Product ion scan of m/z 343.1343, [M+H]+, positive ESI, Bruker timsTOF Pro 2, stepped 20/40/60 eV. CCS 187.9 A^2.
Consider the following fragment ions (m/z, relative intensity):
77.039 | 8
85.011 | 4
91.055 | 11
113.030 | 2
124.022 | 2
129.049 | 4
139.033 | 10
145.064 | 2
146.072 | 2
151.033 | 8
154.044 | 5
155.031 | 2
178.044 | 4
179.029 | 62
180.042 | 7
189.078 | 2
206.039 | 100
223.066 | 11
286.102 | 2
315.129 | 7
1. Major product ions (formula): 223.066 C9H11N4OS+, 206.039 C9H8N3OS+, 91.055 C7H7+
2. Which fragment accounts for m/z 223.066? C9H11N4OS+
3. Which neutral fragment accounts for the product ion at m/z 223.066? C7H8N2
4. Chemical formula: C16H18N6OS
5. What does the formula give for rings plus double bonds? 11
6. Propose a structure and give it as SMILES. C#CCCC1(CCNC(=O)c2cnn(-c3nc(CC)cs3)c2)N=N1
